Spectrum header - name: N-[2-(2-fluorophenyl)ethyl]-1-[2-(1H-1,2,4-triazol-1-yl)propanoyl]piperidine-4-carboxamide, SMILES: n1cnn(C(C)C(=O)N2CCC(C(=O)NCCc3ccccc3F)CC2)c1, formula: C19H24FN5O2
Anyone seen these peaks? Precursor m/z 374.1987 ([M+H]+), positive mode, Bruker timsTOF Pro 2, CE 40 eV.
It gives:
82.065 84 C5H8N+
84.081 40 C5H10N+
96.056 7 C4H6N3+
110.096 13 C7H12N+
112.076 50 C6H10NO+
123.061 50 C8H8F+
138.092 100 C8H12NO+
140.087 23 C8H11FN+
153.077 13 C6H9N4O+
166.087 22 C9H12NO2+
207.124 6 C10H15N4O+
232.113 18 C14H15FNO+
234.128 6
249.140 30 C14H18FN2O+
277.171 55 C16H22FN2O+
305.166 9 C17H22FN2O2+
Ion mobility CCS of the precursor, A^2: 181.5
